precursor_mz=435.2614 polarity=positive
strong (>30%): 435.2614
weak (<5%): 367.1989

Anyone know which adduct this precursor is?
[M+H]+
What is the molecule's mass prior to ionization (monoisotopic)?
434.2543
Best-fit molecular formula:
C23H30N8O
To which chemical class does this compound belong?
Piperazines
Groups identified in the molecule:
amide, secondary amine, pyridine, piperazine, pyrimidine
Which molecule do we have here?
Ribociclib
Propose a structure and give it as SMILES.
N1(c2ccc(Nc3ncc4cc(C(=O)N(C)C)n(C5CCCC5)c4n3)nc2)CCNCC1
Which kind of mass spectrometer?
Orbitrap ID-X
Energy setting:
20% (normalized)
